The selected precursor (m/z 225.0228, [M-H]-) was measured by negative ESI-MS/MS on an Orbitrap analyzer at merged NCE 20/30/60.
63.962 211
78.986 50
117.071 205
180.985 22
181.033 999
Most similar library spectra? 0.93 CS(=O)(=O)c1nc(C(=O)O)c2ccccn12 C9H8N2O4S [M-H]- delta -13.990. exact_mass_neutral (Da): 226.0300. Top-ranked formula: C10H10O4S. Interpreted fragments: 181.033 C9H9O2S-, 117.071 C9H9-, 78.986 CH3O2S-, 63.962 O2S-. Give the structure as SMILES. O=C(O)C1CCS(=O)(=O)c2ccccc21.
